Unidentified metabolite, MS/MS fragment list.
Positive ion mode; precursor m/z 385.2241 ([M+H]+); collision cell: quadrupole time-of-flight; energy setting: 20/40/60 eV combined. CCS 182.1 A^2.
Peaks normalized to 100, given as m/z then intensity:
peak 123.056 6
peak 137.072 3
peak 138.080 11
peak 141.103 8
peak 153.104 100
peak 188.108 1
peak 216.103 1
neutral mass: 384.2161
precursor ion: C21H29N4O3+
fragments: 153.104 C8H13N2O+; 141.103 C7H13N2O+; 138.080 C7H10N2O+; 137.072 C7H9N2O+; 123.056 C6H7N2O+
formula: C21H28N4O3
rdbe: 10
groups: amide; methoxy; benzene ring; pyrrolidine; pyrazole
smiles: CCc1nn(C)c(OC)c1CNC(=O)C1CCCN1C(=O)Cc1ccccc1
